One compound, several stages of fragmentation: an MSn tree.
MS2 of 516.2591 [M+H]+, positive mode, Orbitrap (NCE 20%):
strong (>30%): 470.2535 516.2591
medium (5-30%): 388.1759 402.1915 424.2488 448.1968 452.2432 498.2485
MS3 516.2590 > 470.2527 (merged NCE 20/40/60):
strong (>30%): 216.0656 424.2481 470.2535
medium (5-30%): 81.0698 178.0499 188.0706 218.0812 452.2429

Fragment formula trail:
C28H38NO8+ -(CH2O2)-> C27H36NO6+
Question: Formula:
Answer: C28H37NO8
Question: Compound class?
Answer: Amino acids, peptides, and analogues
Question: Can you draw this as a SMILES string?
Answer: CC(C)=CCCC(C)=CCCC1(C)Oc2c(c(O)cc3c2CN(C(CCC(=O)O)C(=O)O)C3=O)CC1O
